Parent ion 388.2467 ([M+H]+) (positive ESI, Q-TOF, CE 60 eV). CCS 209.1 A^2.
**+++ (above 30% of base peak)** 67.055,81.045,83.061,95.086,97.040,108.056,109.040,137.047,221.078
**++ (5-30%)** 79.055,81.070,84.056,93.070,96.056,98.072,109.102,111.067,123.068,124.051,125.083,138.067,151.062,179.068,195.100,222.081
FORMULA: C19H29N7O2
GROUPS: urea
SMILES: Cc1nc(Cn2nnc(NC(=O)NC3CCC4(CCCCC4)CC3)c2C)no1
NAME: 3-{5-methyl-1-[(5-methyl-1,2,4-oxadiazol-3-yl)methyl]-1H-1,2,3-triazol-4-yl}-1-{spiro[5.5]undecan-3-yl}urea
